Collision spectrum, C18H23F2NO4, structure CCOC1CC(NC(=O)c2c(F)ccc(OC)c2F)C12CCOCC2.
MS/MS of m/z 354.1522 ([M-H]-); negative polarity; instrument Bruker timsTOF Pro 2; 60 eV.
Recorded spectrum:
major, over 30%: 128.0077 [C6H2F2O-],123.0246,108.0015 [C6HFO-] | moderate, 5 to 30%: 143.0306,109.0097 [C6H2FO-],89.0031,80.0075,75.0242 | minor, up to 5%: 103.0191 [C7H3O-],95.0301 [C6H4F-],93.0146 [C6H2F-],87.9955
CCS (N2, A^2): 186.8
